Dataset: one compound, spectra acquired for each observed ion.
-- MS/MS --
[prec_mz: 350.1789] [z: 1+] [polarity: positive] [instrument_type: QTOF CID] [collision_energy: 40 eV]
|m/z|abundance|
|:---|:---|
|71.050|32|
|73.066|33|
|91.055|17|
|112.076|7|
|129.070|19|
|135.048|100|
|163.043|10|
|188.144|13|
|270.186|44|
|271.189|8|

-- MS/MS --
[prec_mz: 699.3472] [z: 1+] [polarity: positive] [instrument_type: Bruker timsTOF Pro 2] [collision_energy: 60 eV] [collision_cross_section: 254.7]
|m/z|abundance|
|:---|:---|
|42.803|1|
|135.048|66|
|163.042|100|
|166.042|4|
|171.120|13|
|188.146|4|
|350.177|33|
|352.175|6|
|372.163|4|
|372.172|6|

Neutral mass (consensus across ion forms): 349.1716 from 350.1789 as [M+H]+; 349.1700 from 699.3472 as [2M+H]+
Elemental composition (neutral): C19H27NO3S. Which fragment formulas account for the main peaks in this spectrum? from the [M+H]+ precursor, 270.186 C18H24NO+, 135.048 C5H11O2S+, 129.070 C10H9+, 73.066 C4H9O+, 71.050 C4H7O+. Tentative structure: CC(C)(CS(C)(=O)=O)C(=O)N1CC(c2ccccc2)C2(CCC2)C1.
